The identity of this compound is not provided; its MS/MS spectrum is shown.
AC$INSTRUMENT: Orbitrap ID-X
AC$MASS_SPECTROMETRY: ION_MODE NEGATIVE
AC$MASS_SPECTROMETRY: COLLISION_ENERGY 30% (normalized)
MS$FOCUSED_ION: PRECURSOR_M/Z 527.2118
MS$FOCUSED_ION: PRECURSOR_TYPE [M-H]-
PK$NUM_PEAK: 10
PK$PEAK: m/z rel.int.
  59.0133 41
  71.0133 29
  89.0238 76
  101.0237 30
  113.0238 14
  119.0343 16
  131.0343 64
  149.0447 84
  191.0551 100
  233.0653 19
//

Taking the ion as [M-H]-, the neutral mass is 527.2118 + 1.0073 = 528.2191 Da.
Note: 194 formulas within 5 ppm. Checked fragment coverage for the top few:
C24H39F3O5S2 0.0 ppm, 100%
C22H28N10O6 -0.5 ppm, 100%
C25H36O12 -3.0 ppm, 100%
Coverage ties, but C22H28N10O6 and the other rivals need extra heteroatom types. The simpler C25H36O12 is right (-3.0 ppm; RDBE 8).
Sub-formulas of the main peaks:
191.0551 C7H11O6-, loss of C18H24O6
149.0447 C5H9O5-, loss of C20H26O7
131.0343 C5H7O4-, loss of C20H28O8
89.0238 C3H5O3-, loss of C22H30O9
59.0133 C2H3O2-, loss of C23H32O10; acetate or sugar cross-ring ion
Bond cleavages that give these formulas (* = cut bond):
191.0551 *C(O)C(*)OC1OCC(O)C(O)C1O
149.0447 *OC1OCC(O)C(O)C1O
131.0343 *C1OCC(O)C(O)C1O
Identified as Coreoside b (C25H36O12); SMILES: OCC=CC#CC#CC=CCCC(CCO)OC1OC(CO)C(O)C(O)C1OC1OCC(O)C(O)C1O
Note: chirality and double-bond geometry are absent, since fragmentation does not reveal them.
